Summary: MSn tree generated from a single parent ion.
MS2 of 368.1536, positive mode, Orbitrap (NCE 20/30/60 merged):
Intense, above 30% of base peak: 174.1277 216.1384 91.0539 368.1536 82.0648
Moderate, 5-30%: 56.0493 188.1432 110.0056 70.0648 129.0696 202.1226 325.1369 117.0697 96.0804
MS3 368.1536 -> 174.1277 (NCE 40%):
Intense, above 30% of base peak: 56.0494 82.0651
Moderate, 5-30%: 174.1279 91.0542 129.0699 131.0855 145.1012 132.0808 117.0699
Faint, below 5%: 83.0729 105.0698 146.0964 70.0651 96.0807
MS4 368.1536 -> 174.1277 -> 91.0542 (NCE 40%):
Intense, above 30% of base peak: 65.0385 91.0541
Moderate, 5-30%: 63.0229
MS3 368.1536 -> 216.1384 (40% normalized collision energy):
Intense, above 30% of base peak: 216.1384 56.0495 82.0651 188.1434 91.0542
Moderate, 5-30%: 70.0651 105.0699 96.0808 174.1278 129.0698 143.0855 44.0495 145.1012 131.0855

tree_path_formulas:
C19H22N5OS+ -(C7H6N4OS)-> C12H16N+ -(C5H9N)-> C7H7+
C19H22N5OS+ -(C5H4N4S)-> C14H18NO+
Which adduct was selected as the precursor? [M+H]+
Which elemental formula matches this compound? C19H21N5OS
What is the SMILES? O=C(Cn1nnnc1-c1ccsc1)N1CCC(Cc2ccccc2)CC1
